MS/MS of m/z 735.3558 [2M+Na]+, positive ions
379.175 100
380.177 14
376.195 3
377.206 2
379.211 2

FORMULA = C19H24N4O3
INSTRUMENT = Bruker timsTOF Pro 2
COLLISION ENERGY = 60 eV
CCS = 264.5
